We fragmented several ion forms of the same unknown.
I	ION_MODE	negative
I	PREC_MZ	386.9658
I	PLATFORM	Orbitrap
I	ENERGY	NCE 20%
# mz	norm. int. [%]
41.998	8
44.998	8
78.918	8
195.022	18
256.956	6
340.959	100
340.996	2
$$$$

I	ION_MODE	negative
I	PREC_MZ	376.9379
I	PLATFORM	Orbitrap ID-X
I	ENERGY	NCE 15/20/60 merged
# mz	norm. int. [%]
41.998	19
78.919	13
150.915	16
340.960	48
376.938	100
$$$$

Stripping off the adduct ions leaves 341.9676 from 386.9658 as [M+HCOO]-, 341.9685 from 376.9379 as [M+Cl]-.
Formula	C12H11BrN2O3S
Fragments	from the [M+Cl]- precursor, 340.960 C12H10BrN2O3S-; 78.919 Br-; 41.998 CNO-
Smiles	O=C(NCCNC(=O)c1cccs1)c1ccc(Br)o1
